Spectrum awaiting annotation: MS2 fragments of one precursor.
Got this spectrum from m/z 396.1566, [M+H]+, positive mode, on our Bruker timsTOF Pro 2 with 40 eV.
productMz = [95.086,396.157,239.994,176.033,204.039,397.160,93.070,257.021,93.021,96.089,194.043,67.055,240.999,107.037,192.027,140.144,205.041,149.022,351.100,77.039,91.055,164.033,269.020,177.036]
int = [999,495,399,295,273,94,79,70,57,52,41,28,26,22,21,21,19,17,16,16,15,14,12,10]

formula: C16H24F3N3O3S
smiles: FC(F)(F)COc1ccc(S(=O)(=O)NC2CCC(CN(C)C)CC2)cn1
